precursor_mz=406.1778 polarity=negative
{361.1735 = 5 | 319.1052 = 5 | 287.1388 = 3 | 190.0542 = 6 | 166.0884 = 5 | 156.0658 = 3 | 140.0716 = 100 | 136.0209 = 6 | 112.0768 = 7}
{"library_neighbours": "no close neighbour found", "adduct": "[M+HCOO]-", "neutral_mass": "361.1802", "candidate_formulas": "C11H28FN5O5S (+0.2 ppm), C19H24FN3O3 (-1.6 ppm), C12H21F2N9O2 (+2.7 ppm), C10H20F5N9 (+9.5 ppm); 58 CHNOPSFCl formulas within 10 ppm", "formula": "C19H24FN3O3", "precursor_ion": "C20H25FN3O5-", "fragments": "140.0716 C7H10NO2-, 136.0209 C7H3FNO-, 112.0768 C6H10NO-", "smiles": "c1cc(F)cc2onc(C3CCN(C(=O)CCC(=O)NCCC)CC3)c12", "instrument": "Bruker timsTOF Pro 2", "collision_energy": "stepped 20/40/60 eV", "ccs": "195.5"}
